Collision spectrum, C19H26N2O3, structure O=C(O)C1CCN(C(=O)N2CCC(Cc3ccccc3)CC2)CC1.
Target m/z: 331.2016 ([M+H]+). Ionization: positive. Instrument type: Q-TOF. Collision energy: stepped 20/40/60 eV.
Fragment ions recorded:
peak_mz  RelativeIntensity [%]
331.2025  32
202.1234  96
176.1439  10
156.0662  20
117.0703  29
112.0763  17
91.0546  100
Collision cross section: 183.1
